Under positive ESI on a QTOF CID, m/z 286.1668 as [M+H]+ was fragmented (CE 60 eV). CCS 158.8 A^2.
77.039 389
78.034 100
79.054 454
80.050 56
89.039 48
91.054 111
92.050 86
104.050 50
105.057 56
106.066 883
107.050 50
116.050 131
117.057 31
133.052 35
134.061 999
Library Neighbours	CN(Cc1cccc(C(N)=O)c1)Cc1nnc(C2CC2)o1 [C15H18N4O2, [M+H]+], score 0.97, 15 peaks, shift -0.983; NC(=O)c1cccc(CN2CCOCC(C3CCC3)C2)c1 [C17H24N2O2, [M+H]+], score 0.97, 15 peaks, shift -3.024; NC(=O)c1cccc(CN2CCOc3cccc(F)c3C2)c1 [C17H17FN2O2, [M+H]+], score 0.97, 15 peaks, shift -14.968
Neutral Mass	285.1590
Candidate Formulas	C15H19N5O (+2.0 ppm), C12H20FN5O2 (-2.0 ppm), C11H24FNO6 (+2.7 ppm); 15 CHNOPSFCl formulas within 10 ppm
Formula	C15H19N5O
Fragments	134.061 C8H8NO+, 106.066 C7H8N+, 79.054 C6H7+
Rdbe	9
Smiles	NC(=O)c1cccc(CN2CCC(n3cncn3)CC2)c1
Name	3-{[4-(1H-1,2,4-triazol-1-yl)piperidin-1-yl]methyl}benzamide
